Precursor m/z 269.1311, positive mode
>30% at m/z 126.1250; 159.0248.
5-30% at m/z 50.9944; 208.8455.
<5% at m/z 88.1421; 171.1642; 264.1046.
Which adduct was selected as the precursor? [M+H]+. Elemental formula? C13H20N2O2S. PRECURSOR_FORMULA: C13H21N2O2S+. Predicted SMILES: CCC1CCCCC1NS(=O)(=O)c1cccnc1. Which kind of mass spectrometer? Bruker timsTOF Pro 2. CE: 20 eV. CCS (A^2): 158.4.
